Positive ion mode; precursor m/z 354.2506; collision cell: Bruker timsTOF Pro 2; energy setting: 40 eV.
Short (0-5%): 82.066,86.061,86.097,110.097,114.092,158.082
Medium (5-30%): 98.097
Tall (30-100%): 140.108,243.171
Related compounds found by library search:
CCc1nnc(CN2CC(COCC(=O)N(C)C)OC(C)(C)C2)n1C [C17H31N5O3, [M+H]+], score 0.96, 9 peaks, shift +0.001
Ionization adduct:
[M+H]+
Candidate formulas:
C14H32FN5O4 (-1.4 ppm), C17H31N5O3 (+1.8 ppm), C15H28FN9 (-5.2 ppm), C16H35NO7 (+5.6 ppm), C12H29F2N9O (-8.5 ppm); 16 CHNOPSFCl formulas within 10 ppm
What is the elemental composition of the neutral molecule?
C17H31N5O3
What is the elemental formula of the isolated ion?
C17H32N5O3+
Moieties:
amide; tertiary amine; morpholine
Elucidated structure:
CCn1c(C)nnc1CN1CC(COCC(=O)N(C)C)OC(C)(C)C1
